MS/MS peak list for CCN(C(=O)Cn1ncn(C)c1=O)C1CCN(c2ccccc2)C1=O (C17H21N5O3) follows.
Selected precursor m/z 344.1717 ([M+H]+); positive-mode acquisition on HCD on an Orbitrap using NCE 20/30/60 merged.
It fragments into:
55.029:16%; 58.065:3%; 72.080:18%; 84.080:4%; 86.096:9%; 104.049:2%; 106.065:19%; 112.050:100%; 140.045:18%; 189.138:3%; 205.133:54%; 217.133:14%; 326.161:6%; 344.171:14%
